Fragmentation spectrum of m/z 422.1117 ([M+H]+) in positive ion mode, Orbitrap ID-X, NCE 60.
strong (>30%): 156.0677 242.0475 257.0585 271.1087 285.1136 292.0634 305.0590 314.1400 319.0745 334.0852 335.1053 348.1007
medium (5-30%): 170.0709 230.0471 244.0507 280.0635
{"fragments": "242.0475 C13H9ClN3+; 230.0471 C12H9ClN3+", "formula": "C20H16ClN7O2", "rdbe": "16", "groups": "carboxylic acid; aniline nitrogen; benzene ring; pyrimidine; aryl chloride", "smiles": "CN(CC(=O)O)c1ncc(-c2nnnn2-c2ccccc2)c(-c2ccc(Cl)cc2)n1"}
